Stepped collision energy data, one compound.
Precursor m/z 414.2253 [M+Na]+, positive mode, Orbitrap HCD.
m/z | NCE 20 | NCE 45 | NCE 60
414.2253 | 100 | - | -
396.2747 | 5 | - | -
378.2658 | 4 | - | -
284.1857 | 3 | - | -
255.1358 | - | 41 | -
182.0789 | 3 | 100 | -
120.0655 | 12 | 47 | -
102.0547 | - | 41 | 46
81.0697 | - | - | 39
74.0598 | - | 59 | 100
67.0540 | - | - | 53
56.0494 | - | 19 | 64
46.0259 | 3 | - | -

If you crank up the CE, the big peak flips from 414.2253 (C22H33NNaO5+) to 74.0598 (C3H8NO+).
Fragments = 255.1358 C15H20NaO2+, 182.0789 C7H13NNaO3+, 102.0547 C4H8NO2+, 81.0697 C6H9+, 74.0598 C3H8NO+, 67.0540 C5H7+, 56.0494 C3H6N+
Formula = C22H33NO5
Np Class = Terpenoids; Sesquiterpenoids; Drimane sesquiterpenoids
Smiles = CC(=O)NC(C(=O)OC1CCC(C)(C)C2CCC3=C(COC3=O)C12C)C(C)C
Name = Purpuride
